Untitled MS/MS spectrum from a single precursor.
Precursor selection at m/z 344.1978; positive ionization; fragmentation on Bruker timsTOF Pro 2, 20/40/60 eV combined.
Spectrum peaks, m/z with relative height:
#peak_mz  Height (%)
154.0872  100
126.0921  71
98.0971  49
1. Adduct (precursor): [M+H]+
2. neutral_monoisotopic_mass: 343.1896
3. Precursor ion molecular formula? C19H26N3O3+
4. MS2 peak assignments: 154.0872 C8H12NO2+, 126.0921 C7H12NO+, 98.0971 C6H12N+
5. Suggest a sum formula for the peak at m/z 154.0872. C8H12NO2+
6. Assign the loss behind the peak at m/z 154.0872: C11H14N2O
7. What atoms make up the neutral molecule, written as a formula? C19H25N3O3
8. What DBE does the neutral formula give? 9
9. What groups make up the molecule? amide, lactam, methoxy, benzene ring, indole
10. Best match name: N-[2-(5-methoxy-1H-indol-3-yl)ethyl]-2-(2-oxoazepan-1-yl)acetamide
11. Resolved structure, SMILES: COc1ccc2[nH]cc(CCNC(=O)CN3CCCCCC3=O)c2c1
